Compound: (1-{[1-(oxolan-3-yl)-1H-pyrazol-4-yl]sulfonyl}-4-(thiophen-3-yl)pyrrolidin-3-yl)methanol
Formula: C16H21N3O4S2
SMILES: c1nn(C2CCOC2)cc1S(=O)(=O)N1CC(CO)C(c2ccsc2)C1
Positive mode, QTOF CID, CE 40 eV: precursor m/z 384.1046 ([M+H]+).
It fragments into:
69.0337(3) "C4H5O+"; 97.0088(5); 97.0118(11) "C5H5S+"; 115.0548(3); 123.0266(14) "C7H7S+"; 130.9900(21) "C3H3N2O2S+"; 135.0278(4) "C8H7S+"; 137.0421(15) "C8H9S+"; 149.0425(5) "C9H9S+"; 149.0456(3); 201.0334(100); 203.0297(7)
Ion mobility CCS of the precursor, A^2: 187.3
